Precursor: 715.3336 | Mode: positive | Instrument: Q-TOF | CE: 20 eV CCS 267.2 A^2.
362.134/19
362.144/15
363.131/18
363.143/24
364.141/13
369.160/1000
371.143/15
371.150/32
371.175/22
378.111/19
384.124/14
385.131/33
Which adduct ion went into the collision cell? [2M+Na]+
What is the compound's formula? C19H26N2O2S
